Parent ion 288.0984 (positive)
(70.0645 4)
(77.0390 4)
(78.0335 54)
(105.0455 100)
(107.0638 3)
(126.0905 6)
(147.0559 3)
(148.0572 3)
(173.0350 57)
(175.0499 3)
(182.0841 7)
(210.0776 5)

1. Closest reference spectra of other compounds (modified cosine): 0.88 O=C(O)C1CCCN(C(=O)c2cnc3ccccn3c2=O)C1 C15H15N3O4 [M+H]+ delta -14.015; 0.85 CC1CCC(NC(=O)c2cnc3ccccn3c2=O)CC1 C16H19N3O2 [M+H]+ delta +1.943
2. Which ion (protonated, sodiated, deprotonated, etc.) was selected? [M+H]+
3. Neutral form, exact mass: 287.0906
4. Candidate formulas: C14H13N3O4 (+1.8 ppm), C10H17F3NO3P (+4.6 ppm), C13H16F2NO2P (+8.5 ppm); 35 CHNOPSFCl formulas within 10 ppm
5. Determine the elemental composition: C14H13N3O4
6. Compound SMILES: O=C(O)C1CCCN1C(=O)c1cnc2ccccn2c1=O
7. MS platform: Bruker timsTOF Pro 2
8. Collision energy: 40 eV
9. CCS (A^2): 158.6
